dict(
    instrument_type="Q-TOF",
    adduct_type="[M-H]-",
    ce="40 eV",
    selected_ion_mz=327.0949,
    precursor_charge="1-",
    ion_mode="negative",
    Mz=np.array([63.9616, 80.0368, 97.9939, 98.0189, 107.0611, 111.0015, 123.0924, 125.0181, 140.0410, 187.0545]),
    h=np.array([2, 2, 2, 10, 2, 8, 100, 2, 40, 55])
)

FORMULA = C13H20N4O2S2
SMILES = CCCc1csc(NS(=O)(=O)c2cn(CC(C)C)cn2)n1
